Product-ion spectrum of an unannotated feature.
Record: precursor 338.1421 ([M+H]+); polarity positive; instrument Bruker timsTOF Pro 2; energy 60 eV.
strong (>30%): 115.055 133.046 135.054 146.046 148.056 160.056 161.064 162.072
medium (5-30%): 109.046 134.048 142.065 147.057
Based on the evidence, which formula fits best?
C18H16FN5O
Resolved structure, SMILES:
O=C(Cn1nnc2ccccc21)NCCc1c[nH]c2ccc(F)cc12
Known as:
2-(1H-1,2,3-benzotriazol-1-yl)-N-[2-(5-fluoro-1H-indol-3-yl)ethyl]acetamide
